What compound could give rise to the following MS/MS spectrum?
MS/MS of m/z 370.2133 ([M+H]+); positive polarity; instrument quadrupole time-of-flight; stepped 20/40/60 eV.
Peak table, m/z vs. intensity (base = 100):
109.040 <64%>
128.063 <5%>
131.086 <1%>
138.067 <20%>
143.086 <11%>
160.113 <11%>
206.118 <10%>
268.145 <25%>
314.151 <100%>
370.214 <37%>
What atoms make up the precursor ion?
C21H28N3O3+
Composition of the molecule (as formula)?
C21H27N3O3
Structure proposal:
Cc1cc(C(=O)N2CCC(C(=O)O)(c3ccccc3)CC2)nn1C(C)(C)C
